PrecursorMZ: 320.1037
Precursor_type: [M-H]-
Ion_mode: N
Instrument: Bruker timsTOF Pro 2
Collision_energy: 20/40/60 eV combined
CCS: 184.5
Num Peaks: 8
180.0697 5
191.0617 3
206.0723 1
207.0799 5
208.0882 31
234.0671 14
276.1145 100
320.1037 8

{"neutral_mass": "321.1113", "formula": "C18H15N3O3", "fragments": "276.1145 C17H14N3O-, 234.0671 C14H8N3O-, 208.0882 C13H10N3-", "smiles": "O=C(O)C1(C(=O)Nc2cccc(-c3nc4ccccc4[nH]3)c2)CC1", "name": "1-{[3-(1H-1,3-benzodiazol-2-yl)phenyl]carbamoyl}cyclopropane-1-carboxylic acid"}
